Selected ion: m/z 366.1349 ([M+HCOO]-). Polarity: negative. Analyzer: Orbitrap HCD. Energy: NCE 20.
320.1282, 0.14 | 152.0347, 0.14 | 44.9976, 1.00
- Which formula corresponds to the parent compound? C20H19NO3
- Write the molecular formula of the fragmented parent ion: C21H20NO5-
- List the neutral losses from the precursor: CH2O2 (formic acid from the adduct) to 320.1282
- Structure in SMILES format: C(O)(CNC(=O)Cc1ccc(-c2ccccc2)cc1)c1ccoc1
